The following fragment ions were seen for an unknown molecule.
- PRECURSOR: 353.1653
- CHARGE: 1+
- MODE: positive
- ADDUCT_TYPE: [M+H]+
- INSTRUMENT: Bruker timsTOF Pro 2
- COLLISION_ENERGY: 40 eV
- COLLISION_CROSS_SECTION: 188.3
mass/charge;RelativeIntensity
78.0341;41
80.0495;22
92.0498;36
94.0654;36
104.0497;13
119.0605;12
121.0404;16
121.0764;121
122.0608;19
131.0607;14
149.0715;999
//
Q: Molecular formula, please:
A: C16H24N4O3S
Q: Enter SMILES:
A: c1(C(=O)N2CC(S(=O)(=O)NC3CCCC3)C2)cccnc1N(C)C
